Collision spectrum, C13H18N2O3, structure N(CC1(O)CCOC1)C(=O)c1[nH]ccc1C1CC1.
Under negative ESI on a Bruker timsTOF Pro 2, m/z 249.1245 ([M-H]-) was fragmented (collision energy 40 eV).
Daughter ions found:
106.067 (rel. 29) [C7H8N-]
149.072 (rel. 100) [C8H9N2O-]
187.088 (rel. 26) [C11H11N2O-]
CCS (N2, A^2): 171.5
